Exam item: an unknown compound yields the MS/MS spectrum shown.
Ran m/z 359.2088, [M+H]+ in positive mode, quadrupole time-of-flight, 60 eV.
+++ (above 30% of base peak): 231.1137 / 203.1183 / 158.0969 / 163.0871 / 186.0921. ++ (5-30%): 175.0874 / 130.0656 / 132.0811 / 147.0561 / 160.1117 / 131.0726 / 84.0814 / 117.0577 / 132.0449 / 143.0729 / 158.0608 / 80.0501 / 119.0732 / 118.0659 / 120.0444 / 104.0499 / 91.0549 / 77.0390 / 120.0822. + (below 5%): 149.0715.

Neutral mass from [M+H]+: 359.2088 - 1.0073 = 358.2015 Da.
We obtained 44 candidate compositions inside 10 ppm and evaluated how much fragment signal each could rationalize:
C12H26N10OS +1.0 ppm, 84%
C19H26N4O3 +2.9 ppm, 94%
C12H23FN10O2 +7.2 ppm, 90%
C16H28ClFN6 -9.1 ppm, 82%
Fragment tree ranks C19H26N4O3 first (+2.9 ppm, RDBE 9).
Fragment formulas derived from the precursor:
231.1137 C13H15N2O2+, loss of C6H12N2O
203.1183 C12H15N2O+, loss of C7H12N2O2
186.0921 C12H12NO+, loss of C7H15N3O2
175.0874 C10H11N2O+, loss of C9H16N2O2
163.0871 C9H11N2O+, loss of C10H16N2O2
158.0969 C11H12N+, loss of C8H15N3O3
130.0656 C9H8N+, loss of C10H19N3O3
Proposed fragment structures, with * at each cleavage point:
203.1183 *c1ccc(N2CCCC(C(N)=O)C2)cc1
158.0969 *c1ccc(N2CCCC(*)C2)cc1
With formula C19H26N4O3, the structure that explains the spectrum is NC(=O)C1CCCN(c2ccc(C(=O)NC3CCCCNC3=O)cc2)C1.
